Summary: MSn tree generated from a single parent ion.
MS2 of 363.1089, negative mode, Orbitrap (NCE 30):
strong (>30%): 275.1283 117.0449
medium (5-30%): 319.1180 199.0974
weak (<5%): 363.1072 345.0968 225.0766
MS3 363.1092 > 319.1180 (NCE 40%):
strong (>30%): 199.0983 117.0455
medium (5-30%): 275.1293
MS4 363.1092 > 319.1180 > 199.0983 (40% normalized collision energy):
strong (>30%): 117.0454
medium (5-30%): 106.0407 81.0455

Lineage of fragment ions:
C19H15N4O4- -(CO2)-> C18H15N4O2- -(C7H4O2)-> C11H11N4-
- What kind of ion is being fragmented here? [M-H]-
- Best-fit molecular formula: C19H16N4O4
- Structure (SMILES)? c1(Nc2nc(C)cc(Nc3ccccc3C(=O)O)n2)cccc(C(=O)O)c1
